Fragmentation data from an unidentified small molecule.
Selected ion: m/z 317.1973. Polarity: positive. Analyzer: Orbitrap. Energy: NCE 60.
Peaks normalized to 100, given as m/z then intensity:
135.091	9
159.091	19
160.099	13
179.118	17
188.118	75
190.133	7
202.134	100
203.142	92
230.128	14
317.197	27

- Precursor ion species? [M+H]+
- Which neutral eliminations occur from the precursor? C4H9NO (morpholine) to 230.128
- Best-fit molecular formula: C17H24N4O2
- Substructures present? amide; aniline nitrogen; morpholine; pyrimidine
- Putative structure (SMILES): CN(CC(=O)N1CCOCC1)c1nc(C2CC2)nc2c1CCC2
